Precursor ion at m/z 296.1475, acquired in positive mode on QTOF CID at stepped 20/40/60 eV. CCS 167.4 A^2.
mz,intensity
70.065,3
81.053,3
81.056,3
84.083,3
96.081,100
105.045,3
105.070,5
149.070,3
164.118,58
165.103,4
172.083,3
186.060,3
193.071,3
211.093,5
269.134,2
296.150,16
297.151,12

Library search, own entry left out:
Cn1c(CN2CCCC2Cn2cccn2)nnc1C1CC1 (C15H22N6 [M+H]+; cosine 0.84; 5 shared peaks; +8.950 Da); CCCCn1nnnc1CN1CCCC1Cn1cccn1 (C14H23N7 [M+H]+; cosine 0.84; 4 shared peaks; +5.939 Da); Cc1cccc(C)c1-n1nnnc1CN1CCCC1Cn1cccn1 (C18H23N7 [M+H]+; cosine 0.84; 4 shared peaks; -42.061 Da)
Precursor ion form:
[M+Na]+
Formula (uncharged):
C14H19N5O
Can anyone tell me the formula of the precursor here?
C14H19N5NaO+
SMILES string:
c1cnn(CC2CCCN2Cc2noc(C3CC3)n2)c1
